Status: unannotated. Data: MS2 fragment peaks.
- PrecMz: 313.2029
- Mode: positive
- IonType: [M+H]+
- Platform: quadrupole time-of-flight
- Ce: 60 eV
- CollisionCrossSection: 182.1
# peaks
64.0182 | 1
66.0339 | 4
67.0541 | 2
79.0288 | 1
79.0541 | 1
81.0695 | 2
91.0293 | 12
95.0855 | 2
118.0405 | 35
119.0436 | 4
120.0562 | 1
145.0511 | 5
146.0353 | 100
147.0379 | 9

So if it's [M+H]+, the molecule itself is 313.2029 - 1.0073 = 312.1956 Da.
Taking C18H24N4O from the 20 candidates at 10 ppm (+2.0 ppm error, RDBE 9).
Fragment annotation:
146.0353 C7H4N3O+, loss of C11H21N
145.0511 C7H5N4+, loss of C11H20O
118.0405 C6H4N3+, loss of C12H21NO
66.0339 C4H4N+, loss of C14H21N3O
Which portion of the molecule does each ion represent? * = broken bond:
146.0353 *C(=O)c1cn2cccnc2n1
118.0405 *c1cn2cccnc2n1
66.0339 *C1CCCN1*
Structure: O=C(c1cn2cccnc2n1)N1CCCC1CC1CCCCC1 (C18H24N4O).
Stereochemistry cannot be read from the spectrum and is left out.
